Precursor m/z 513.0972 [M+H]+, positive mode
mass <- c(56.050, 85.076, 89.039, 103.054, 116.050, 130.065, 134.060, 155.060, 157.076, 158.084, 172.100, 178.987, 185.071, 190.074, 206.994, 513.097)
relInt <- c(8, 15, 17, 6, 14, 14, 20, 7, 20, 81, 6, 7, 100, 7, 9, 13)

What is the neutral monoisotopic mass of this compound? 512.0897
Possible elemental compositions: C22H20ClF3N4O3S (+0.5 ppm), C33H15ClF2N2 (+1.4 ppm), C18H22ClN8O4PS (-2.3 ppm), C22H17ClF4N4O4 (+4.8 ppm), C15H20N4O16 (+4.9 ppm); 303 CHNOPSFCl formulas within 5 ppm
What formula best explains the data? C22H20ClF3N4O3S
What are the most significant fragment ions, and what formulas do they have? 185.071 C11H9N2O+, 158.084 C10H10N2+, 157.076 C10H9N2+
The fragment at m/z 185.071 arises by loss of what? C11H12ClF3N2O2S
What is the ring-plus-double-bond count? 13
Molecular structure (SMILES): Cc1ccnn1-c1ccc(C(=O)N2CCN(S(=O)(=O)c3ccc(Cl)c(C(F)(F)F)c3)CC2)cc1
Q: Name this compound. Smurf1-IN-A01
Instrument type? Orbitrap ID-X, MSn scans merged into one pseudo-MS2
Which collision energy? merged NCE 15/20/40/45/60
